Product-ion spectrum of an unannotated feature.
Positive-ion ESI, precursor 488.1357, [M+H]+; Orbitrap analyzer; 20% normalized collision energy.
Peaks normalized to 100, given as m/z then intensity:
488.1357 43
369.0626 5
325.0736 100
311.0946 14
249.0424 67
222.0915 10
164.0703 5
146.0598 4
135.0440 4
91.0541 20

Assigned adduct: [M+H]+. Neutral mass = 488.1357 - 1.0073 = 487.1284 Da.
Accurate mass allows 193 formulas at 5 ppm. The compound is C27H22ClN3O4 (-3.0 ppm, 18 rings plus double bonds).
The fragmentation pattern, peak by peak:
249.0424 C12H10ClN2O2+, loss of C15H13NO2
222.0915 C15H12NO+, loss of C12H11ClN2O3
164.0703 C9H10NO2+, loss of C18H13ClN2O2
146.0598 C9H8NO+, loss of C18H15ClN2O3
135.0440 C8H7O2+, loss of C19H16ClN3O2
91.0541 C7H7+, loss of C20H16ClN3O4; benzyl/tropylium
Fragment-to-structure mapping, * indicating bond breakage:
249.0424 *C(=O)c1nn(C)c2c1COc1ccc(Cl)cc1-2
164.0703 *CN(*)Cc1ccc(C(=O)O)cc1
146.0598 *CN(Cc1ccccc1)C(*)=O
135.0440 *Cc1ccc(C(=O)O)cc1
Record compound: Nidufexor [C27H22ClN3O4] Cn1nc(C(=O)N(Cc2ccccc2)Cc2ccc(C(=O)O)cc2)c2c1-c1cc(Cl)ccc1OC2
